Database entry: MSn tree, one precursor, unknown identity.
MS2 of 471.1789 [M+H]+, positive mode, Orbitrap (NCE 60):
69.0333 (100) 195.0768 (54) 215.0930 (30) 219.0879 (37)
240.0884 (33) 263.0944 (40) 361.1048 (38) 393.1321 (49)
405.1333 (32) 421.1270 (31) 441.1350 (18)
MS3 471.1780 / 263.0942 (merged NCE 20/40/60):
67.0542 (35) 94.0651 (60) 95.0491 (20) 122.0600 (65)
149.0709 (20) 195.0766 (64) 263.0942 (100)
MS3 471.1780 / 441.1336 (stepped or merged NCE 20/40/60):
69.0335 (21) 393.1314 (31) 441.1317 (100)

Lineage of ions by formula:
C22H24FN6O5+, minus C10H12N2O3 gives C12H12FN4O2+
C22H24FN6O5+, minus C2H6 gives C20H18FN6O5+
Composition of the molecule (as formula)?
C22H23FN6O5
Identify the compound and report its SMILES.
COc1cc(Nc2ncc(F)c(Nc3ccc4c(n3)NC(=O)C(C)(C)O4)n2)cc(OC)c1OC
